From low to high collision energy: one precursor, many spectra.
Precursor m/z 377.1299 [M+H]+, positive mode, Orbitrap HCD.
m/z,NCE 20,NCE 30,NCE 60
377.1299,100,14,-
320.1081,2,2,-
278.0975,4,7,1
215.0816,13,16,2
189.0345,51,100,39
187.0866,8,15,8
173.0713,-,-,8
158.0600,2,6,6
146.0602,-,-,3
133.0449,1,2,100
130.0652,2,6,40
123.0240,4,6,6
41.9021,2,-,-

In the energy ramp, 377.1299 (C22H18FN2O3+) starts as the base peak and 133.0449 (C9H6F+) ends as it.
{"fragments": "215.0816 C12H11N2O2+, 189.0345 C11H6FO2+, 187.0866 C11H11N2O+, 133.0449 C9H6F+, 130.0652 C9H8N+", "formula": "C22H17FN2O3", "smiles": "CN(Cc1cc(=O)[nH]c2ccccc12)C(=O)c1ccc(-c2ccc(F)cc2)o1"}
